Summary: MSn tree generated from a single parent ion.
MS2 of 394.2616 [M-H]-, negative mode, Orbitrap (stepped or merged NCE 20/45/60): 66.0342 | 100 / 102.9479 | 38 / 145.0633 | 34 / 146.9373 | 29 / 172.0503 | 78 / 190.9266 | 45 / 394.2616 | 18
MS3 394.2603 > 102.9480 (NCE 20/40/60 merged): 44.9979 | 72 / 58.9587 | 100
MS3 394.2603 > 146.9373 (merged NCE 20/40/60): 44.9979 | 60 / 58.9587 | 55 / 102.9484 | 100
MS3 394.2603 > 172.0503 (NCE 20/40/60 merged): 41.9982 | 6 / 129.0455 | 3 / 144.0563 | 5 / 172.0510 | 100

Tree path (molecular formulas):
C23H32N5O- -(C14H26N2)-> C9H6N3O-
- Which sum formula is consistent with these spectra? C23H33N5O
- Tentative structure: Cc1nc2cc(NC(=O)C(CC(C)C)n3cccc3)ccc2n1CCCN(C)C
